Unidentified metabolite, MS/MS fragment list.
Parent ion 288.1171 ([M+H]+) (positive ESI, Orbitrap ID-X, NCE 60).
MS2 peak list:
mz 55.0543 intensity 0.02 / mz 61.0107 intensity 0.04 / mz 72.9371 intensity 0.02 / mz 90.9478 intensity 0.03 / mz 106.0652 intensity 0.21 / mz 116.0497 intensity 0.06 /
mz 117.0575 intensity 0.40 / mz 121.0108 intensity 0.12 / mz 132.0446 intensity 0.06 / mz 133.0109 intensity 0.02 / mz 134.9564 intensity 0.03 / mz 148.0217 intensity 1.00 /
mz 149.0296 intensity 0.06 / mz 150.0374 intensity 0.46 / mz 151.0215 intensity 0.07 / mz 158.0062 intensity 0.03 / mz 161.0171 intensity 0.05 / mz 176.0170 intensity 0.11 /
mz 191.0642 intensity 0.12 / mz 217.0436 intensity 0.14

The [M+H]+ assignment implies a neutral mass of 288.1171 - 1.0073 = 287.1098 Da.
Formula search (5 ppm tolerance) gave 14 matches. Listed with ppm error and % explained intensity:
C7H19ClFN7S +1.1 ppm, 80%
C12H18FN3O2S -1.9 ppm, 86%
C15H17N3OS +2.1 ppm, 97%
C13H22NO2PS -3.7 ppm, 82%
The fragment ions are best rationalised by C15H17N3OS (delta +2.1 ppm, RDBE 9).
So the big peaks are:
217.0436 C11H9N2OS+, loss of C4H9N
191.0642 C10H11N2S+, loss of C5H7NO
158.0062 C9H4NS+, loss of C6H14N2O
132.0446 C8H6NO+, loss of C7H12N2S
Substructure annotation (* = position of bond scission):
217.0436 *C(=O)Nc1ccccc1-c1csc(C)n1
191.0642 *Nc1ccccc1-c1csc(C)n1
158.0062 *c1nc(-c2ccccc2*)cs1
Assigned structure Cc1nc(-c2ccccc2NC(=O)NC2CCC2)cs1; molecular formula C15H17N3OS.
